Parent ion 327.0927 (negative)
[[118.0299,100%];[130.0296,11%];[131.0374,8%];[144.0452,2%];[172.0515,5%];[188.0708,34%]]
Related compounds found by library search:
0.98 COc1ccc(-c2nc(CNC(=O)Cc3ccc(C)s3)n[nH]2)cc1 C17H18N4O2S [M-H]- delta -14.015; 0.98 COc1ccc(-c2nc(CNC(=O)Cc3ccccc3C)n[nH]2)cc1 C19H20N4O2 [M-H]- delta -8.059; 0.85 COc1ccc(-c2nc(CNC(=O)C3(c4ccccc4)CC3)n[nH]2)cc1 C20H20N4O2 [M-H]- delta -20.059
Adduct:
[M-H]-
Composition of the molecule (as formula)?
C16H16N4O2S
What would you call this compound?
N-{[5-(4-methoxyphenyl)-1H-1,2,4-triazol-3-yl]methyl}-2-(thiophen-2-yl)acetamide
Give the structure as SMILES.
COc1ccc(-c2nc(CNC(=O)Cc3cccs3)n[nH]2)cc1
Instrument:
Bruker timsTOF Pro 2
CE:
60 eV
CCS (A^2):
187.3
